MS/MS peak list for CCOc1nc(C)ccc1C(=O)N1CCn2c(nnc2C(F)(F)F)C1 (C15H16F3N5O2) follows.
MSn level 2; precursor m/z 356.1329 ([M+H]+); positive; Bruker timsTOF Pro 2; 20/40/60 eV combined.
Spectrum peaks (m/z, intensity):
MZ <- c(80.051, 108.045, 136.040, 164.072, 193.070, 328.102, 356.133)
rel <- c(5, 10, 100, 25, 3, 10, 27)
ion <- c(NA, NA, "C7H6NO2+", "C9H10NO2+", "C6H8F3N4+", "C13H13F3N5O2+", "C15H17F3N5O2+")
